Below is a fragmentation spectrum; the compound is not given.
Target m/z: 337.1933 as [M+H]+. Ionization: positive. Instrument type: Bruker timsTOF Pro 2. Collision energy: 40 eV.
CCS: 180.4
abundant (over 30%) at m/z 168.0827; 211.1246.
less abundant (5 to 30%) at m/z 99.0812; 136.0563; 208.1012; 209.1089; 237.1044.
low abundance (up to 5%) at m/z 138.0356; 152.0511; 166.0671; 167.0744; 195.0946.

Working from [M+H]+: M = 337.1933 - 1.0073 = 336.1860 Da.
Candidate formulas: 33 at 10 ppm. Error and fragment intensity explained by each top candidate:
C10H24N8O5 -2.8 ppm, 98%
C18H25FN2O3 +3.3 ppm, 100%
C21H24N2O2 +6.7 ppm, 95%
C13H23F3N6O -7.5 ppm, 88%
C11H22F2N8O2 +7.9 ppm, 94%
Tie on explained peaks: C18H25FN2O3 vs C10H24N8O5. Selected C18H25FN2O3 at +3.3 ppm, RDBE 7.
Breaking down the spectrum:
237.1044 C12H14FN2O2+, loss of C6H12O
211.1246 C11H16FN2O+, loss of C7H10O2
209.1089 C11H14FN2O+, loss of C7H12O2
208.1012 C11H13FN2O+, loss of C7H13O2
168.0827 C9H11FNO+, loss of C9H15NO2
152.0511 C8H7FNO+, loss of C10H19NO2
138.0356 C7H5FNO+, loss of C11H21NO2
136.0563 C8H7FN+, loss of C10H19NO3
99.0812 C6H11O+, loss of C12H15FN2O2
Matched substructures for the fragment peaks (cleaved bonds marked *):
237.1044 *C(=O)N1CCN(c2ccc(F)cc2OC)CC1
211.1246 *N1CCN(c2ccc(F)cc2OC)CC1
209.1089 *N1CCN(c2ccc(F)cc2OC)CC1
208.1012 *N1CCN(c2ccc(F)cc2OC)CC1
The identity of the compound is COc1cc(F)ccc1N1CCN(C(=O)C2CCCOC2C)CC1, formula C18H25FN2O3.
